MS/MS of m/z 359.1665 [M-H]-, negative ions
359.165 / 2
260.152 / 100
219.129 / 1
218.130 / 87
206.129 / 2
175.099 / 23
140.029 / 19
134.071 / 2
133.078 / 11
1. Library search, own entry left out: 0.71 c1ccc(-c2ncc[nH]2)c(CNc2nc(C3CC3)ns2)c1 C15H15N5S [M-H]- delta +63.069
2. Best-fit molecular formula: C17H24N6OS
3. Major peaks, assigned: 218.130 C12H16N3O-; 175.099 C9H11N4-; 140.029 C5H6N3S-; 133.078 C8H9N2-
4. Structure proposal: CC(C)NC(=O)c1cnn2c1CC(CNc1nc(C3CC3)ns1)CC2
5. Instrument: Bruker timsTOF Pro 2
6. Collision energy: 40 eV
7. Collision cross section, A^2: 186.7
